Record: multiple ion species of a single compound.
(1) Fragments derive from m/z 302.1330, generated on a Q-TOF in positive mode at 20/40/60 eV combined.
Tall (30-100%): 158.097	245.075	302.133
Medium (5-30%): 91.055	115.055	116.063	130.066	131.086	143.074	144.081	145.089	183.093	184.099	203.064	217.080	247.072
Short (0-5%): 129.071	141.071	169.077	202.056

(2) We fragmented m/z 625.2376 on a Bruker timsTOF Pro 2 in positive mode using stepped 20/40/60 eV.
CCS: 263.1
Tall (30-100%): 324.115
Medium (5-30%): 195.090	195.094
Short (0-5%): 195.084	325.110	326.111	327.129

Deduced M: 301.1257 from 302.1330 as [M+H]+, 301.1242 from 625.2376 as [2M+Na]+.
FORMULA: C16H19N3OS
FRAGMENTS: from the [2M+Na]+ precursor, 324.115 C16H19N3NaOS+, 195.090 C11H12N2Na+
SMILES: Cc1cc(C)cc(-n2ccnc2SCC(=O)NC2CC2)c1
